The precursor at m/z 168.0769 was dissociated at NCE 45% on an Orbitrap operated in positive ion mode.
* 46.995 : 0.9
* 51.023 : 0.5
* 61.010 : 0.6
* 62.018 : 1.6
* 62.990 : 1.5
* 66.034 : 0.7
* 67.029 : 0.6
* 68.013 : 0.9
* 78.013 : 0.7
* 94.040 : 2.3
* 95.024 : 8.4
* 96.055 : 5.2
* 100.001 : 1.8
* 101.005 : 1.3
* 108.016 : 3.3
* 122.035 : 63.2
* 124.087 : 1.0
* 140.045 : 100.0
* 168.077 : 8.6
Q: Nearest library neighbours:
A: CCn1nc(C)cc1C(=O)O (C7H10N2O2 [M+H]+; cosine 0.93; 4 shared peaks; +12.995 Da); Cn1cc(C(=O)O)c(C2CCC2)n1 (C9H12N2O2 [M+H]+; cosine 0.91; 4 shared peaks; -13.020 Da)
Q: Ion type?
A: [M+H]+
Q: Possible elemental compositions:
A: C7H9N3O2 (+0.9 ppm)
Q: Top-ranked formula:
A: C7H9N3O2
Q: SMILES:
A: O=C(O)c1cnn2c1NCCC2
